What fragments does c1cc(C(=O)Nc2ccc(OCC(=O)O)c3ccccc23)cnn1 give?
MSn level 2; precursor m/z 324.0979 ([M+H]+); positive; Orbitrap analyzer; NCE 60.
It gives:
51.0228 , 27
80.0367 , 999 [C4H4N2+]
81.0445 , 53 [C4H5N2+]
108.0317 , 57 [C5H4N2O+]
112.0266 , 102
130.0651 , 78 [C9H8N+]
158.0601 , 582 [C10H8NO+]
194.0844 , 21
221.0716 , 20
